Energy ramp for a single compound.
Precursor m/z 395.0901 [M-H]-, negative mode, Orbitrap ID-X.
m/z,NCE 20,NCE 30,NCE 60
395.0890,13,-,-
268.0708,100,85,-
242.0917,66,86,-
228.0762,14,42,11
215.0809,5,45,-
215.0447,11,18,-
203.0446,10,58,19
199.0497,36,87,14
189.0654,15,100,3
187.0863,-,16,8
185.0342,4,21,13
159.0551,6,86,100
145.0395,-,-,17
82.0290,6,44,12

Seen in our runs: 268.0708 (C14H10N3O3-) tops the low-energy scan, 159.0551 (C9H7N2O-) tops the high-energy scan.
1. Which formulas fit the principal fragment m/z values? 268.0708 C14H10N3O3-; 242.0917 C13H12N3O2-; 228.0762 C12H10N3O2-; 215.0447 C11H7N2O3-; 199.0497 C11H7N2O2-; 189.0654 C10H9N2O2-; 185.0342 C10H5N2O2-; 159.0551 C9H7N2O-
2. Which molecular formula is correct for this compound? C20H17ClN4O3
3. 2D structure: O=C(Cn1c(=O)cnc2cc(C(=O)NC3CC3)ccc21)Nc1ccc(Cl)cc1
